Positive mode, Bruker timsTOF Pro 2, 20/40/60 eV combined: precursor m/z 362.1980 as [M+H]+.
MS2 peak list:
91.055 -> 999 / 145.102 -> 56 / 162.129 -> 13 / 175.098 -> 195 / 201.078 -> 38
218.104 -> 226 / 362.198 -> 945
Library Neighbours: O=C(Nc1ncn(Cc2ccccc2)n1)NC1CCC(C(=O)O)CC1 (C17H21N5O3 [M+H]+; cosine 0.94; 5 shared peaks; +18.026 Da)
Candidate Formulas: C21H23N5O (+1.3 ppm), C13H24F5N5O (+1.7 ppm), C13H27N7O3S (+3.1 ppm), C12H30Cl2FN7 (-4.6 ppm), C10H25F2N7O5 (+6.1 ppm); 43 CHNOPSFCl formulas within 10 ppm
Formula: C21H23N5O
Smiles: O=C(NCC1(c2ccccc2)CCC1)Nc1ncn(Cc2ccccc2)n1
